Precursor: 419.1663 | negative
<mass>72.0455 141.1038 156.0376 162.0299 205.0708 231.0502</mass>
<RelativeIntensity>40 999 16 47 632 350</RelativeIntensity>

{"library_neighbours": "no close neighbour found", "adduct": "[M+HCOO]-", "candidate_formulas": "C15H21F3N6O2 (+0.8 ppm), C12H31ClN6OS2 (-2.2 ppm), C13H26N8OS2 (+2.7 ppm), C12H28ClFN6O2S (+3.7 ppm), C14H27N6O2PS (+7.3 ppm); 89 CHNOPSFCl formulas within 10 ppm", "formula": "C15H21F3N6O2", "fragments": "231.0502 C8H6F3N4O-, 205.0708 C7H8F3N4-, 141.1038 C7H13N2O-, 72.0455 C3H6NO-", "smiles": "C1CCC(C(=O)NC)CN1C(=O)NCCNc1nccc(C(F)(F)F)n1", "instrument": "Bruker timsTOF Pro 2", "collision_energy": "40 eV", "ccs": "194.0"}
